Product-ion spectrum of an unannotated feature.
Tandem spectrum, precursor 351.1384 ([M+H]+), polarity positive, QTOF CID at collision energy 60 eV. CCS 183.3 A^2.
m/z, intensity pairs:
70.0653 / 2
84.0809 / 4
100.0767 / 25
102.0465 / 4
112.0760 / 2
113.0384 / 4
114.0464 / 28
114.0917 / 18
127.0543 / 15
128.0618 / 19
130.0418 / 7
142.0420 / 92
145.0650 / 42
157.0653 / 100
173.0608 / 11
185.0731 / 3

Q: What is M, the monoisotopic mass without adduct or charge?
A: 350.1300
Q: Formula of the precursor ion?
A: C17H23N2O4S+
Q: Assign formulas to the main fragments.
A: 157.0653 C11H9O+; 145.0650 C10H9O+; 142.0420 C10H6O+; 128.0618 C10H8+; 127.0543 C10H7+; 114.0917 C6H12NO+; 114.0464 C9H6+; 100.0767 C5H10NO+
Q: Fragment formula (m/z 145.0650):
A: C10H9O+
Q: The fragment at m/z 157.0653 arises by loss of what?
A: C6H14N2O3S
Q: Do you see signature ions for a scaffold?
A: 100.0767 = methylene-morpholinium
Q: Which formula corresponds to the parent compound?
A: C17H22N2O4S
Q: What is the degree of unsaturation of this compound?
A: 8
Q: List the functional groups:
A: methoxy; tertiary amine; sulfonamide; benzene ring; morpholine
Q: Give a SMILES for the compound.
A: COc1ccc2cc(S(=O)(=O)NCCN3CCOCC3)ccc2c1
